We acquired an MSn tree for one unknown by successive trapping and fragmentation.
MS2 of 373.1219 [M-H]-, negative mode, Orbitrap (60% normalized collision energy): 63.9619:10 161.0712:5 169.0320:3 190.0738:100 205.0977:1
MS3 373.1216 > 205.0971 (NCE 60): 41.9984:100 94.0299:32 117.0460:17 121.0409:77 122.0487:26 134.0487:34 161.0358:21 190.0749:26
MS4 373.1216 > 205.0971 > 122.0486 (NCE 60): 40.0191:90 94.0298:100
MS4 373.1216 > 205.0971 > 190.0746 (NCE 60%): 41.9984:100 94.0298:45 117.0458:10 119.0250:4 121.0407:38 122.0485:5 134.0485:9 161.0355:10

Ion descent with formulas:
C19H21N2O4S- -(C8H8O2S)-> C11H13N2O2- -(CH3)-> C10H10N2O2-
{"formula": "C19H22N2O4S", "smiles": "C(Cc1ccccc1)S(=O)(=O)Nc1ccc(OC)c(N2CCCC2=O)c1"}
